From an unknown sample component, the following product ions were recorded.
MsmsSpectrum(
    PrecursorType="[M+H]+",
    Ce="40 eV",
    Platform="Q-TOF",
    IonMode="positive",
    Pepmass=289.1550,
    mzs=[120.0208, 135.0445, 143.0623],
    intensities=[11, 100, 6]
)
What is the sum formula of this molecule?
C16H20N2O3
Which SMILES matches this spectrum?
C1CN(C(=O)c2ccccc2OC)CCN1C(=O)C1CC1
Common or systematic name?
1-cyclopropanecarbonyl-4-(2-methoxybenzoyl)piperazine
